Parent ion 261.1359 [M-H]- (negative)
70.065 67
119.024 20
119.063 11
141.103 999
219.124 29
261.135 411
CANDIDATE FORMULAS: C13H18N4O2 (+0.8 ppm), C10H19FN4O3 (-3.6 ppm), C8H19ClN8 (+4.0 ppm), C12H23ClN2O2 (-6.2 ppm); 8 CHNOPSFCl formulas within 10 ppm
FORMULA: C13H18N4O2
SMILES: C(C)(=O)N1CCCN(C(=O)Nc2cccnc2)CC1
INSTRUMENT: Bruker timsTOF Pro 2
COLLISION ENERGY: 20 eV
CCS: 161.7
